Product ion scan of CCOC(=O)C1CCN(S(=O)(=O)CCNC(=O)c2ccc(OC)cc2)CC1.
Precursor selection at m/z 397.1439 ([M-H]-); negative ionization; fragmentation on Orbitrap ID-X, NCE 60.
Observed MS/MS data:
+ (up to 5%): m/z 112.0761
++ (5 to 30%): m/z 188.0376 128.0709 108.9959 43.0184 41.9980 41.0027
+++ (over 30%): m/z 156.1021 64.9696 63.9618
